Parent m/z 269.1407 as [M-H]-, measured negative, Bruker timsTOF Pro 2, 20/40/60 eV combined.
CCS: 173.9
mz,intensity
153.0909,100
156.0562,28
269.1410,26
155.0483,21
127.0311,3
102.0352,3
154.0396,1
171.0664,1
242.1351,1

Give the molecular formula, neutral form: C15H18N4O. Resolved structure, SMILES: n1nc(CCC(C)C)oc1NCc1ccc(C#N)cc1.
